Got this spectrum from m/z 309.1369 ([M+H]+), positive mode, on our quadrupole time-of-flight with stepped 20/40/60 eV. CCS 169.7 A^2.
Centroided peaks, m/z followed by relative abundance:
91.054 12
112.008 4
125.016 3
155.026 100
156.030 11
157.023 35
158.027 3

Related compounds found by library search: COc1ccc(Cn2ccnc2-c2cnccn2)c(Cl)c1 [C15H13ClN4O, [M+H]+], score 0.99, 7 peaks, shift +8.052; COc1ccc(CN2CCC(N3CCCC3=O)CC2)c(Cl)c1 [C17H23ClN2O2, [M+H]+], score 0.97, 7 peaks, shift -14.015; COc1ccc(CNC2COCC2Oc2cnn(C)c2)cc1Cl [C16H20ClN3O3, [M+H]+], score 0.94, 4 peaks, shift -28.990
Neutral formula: C16H21ClN2O2
Diagnostic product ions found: 125.016 = chlorobenzyl; 91.054 = benzyl/tropylium
Predicted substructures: lactam; methoxy; secondary amine; benzene ring; aryl chloride
Structure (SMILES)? COc1ccc(CNCC2CC(=O)N(C3CC3)C2)c(Cl)c1
